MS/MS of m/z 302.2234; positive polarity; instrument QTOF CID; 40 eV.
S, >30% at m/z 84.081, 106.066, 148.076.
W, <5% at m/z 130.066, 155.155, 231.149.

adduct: [M+H]+
precursor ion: C18H28N3O+
formula: C18H27N3O
name: N-[2-({2-[(pyrrolidin-1-yl)methyl]pyrrolidin-1-yl}methyl)phenyl]acetamide
smiles: CC(=O)Nc1ccccc1CN1CCCC1CN1CCCC1
